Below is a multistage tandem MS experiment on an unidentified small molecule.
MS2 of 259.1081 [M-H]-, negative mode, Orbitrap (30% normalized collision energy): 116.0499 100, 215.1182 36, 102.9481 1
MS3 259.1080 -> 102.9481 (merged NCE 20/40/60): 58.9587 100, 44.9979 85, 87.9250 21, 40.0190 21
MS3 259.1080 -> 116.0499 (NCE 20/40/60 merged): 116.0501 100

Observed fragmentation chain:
C14H15N2O3- -(C6H9NO3)-> C8H6N-
formula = C14H16N2O3
class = Carboxylic acids and derivatives / Amino acids, peptides, and analogues
smiles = c1(C(=O)NC(CCC)C(=O)O)cc2ccccc2[nH]1
name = N-(1H-indol-2-ylcarbonyl)norvaline
